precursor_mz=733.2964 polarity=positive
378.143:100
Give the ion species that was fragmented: [2M+Na]+
Based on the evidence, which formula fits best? C19H21N3O4
Peak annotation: 378.143 C19H21N3NaO4+
Ring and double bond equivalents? 11
Instrument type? Bruker timsTOF Pro 2
Energy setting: 40 eV
CCS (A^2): 254.9
